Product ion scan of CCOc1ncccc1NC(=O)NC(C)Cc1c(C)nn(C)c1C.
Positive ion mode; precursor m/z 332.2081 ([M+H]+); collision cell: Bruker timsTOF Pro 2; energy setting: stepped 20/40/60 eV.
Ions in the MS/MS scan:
**large (above 30% of base peak)** 151.1235 [C9H15N2+], 194.1292 [C10H16N3O+]
**medium (5-30%)** 93.0451 [C5H5N2+], 95.0732 [C6H9N+], 109.0764 [C6H9N2+], 111.0557 [C5H7N2O+], 123.0922 [C7H11N2+], 139.0870 [C7H11N2O+], 196.1811, 222.1599, 332.2084 [C17H26N5O2+]
**small (below 5%)** 82.0654 [C5H8N+], 94.0655 [C6H8N+], 111.0924 [C6H11N2+], 135.0917 [C8H11N2+], 136.0996 [C8H12N2+], 137.0349 [C6H5N2O2+], 168.1497 [C9H18N3+]
